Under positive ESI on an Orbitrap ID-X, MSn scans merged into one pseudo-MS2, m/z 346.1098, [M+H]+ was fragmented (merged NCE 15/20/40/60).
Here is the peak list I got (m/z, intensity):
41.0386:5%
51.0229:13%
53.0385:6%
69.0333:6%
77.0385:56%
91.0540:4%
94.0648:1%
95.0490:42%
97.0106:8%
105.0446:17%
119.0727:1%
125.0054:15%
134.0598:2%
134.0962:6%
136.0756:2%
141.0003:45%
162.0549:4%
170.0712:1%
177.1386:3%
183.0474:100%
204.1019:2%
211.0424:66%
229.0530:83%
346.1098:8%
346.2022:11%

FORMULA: C18H19NO4S
SMILES: C(CCS(=O)(=O)c1ccccc1)C(=O)Nc1cccc(C(C)=O)c1
